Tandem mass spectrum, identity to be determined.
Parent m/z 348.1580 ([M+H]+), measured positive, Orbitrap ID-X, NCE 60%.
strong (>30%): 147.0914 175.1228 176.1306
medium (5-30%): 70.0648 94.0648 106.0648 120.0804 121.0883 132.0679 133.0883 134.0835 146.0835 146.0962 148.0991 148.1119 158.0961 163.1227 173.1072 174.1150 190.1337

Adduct [M+H]+ -> M = 348.1580 - 1.0073 = 347.1507 Da
Formula: C17H22ClN5O, -1.6 ppm, RDBE 9 (one of 32 candidates at 5 ppm).
The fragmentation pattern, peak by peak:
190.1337 C11H16N3+, loss of C6H7ClN2O
176.1306 C11H16N2+, loss of C6H7ClN3O
175.1228 C11H15N2+, loss of C6H8ClN3O
174.1150 C11H14N2+, loss of C6H9ClN3O
163.1227 C10H15N2+, loss of C7H8ClN3O
148.0991 C9H12N2+, loss of C8H11ClN3O
147.0914 C9H11N2+, loss of C8H12ClN3O
106.0648 C7H8N+, loss of C10H15ClN4O
70.0648 C4H8N+, loss of C13H15ClN4O; pyrrolinium (proline/pyrrolidine immonium)
Substructure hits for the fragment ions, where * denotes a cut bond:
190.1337 *NCc1cc(C)nc(N2CCCC2)c1
176.1306 *Cc1cc(C)nc(N2CCCC2)c1
175.1228 *Cc1cc(C)nc(N2CCCC2)c1
174.1150 *Cc1cc(C)nc(N2CCCC2)c1
So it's CCOc1nc(NCc2cc(C)nc(N3CCCC3)c2)ncc1Cl, which fits C17H22ClN5O.
